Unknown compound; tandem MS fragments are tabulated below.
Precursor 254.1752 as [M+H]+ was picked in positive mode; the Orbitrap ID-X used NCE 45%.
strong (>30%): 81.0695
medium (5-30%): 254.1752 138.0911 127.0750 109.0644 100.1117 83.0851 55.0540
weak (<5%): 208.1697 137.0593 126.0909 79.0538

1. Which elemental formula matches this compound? C14H23NO3
2. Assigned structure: CC1CC(C)N(C(=O)C2CCC(C(=O)O)CC2)C1
